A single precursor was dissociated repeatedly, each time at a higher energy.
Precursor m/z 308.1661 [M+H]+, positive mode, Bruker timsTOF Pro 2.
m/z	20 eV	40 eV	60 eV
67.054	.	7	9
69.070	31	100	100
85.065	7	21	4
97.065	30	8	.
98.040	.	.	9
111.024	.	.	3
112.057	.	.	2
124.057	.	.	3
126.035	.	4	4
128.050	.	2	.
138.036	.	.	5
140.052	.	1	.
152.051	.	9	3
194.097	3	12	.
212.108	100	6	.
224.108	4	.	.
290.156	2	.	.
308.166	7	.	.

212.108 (C11H15FNO2+) is most intense at low collision energy but is overtaken by 69.070 (C5H9+) at high collision energy.
FRAGMENTS	212.108 C11H15FNO2+, 194.097 C11H13FNO+, 97.065 C6H9O+, 85.065 C5H9O+, 69.070 C5H9+
FORMULA	C17H22FNO3
SMILES	O=C(Nc1cc(F)ccc1OCC1CCCO1)C1CCCC1
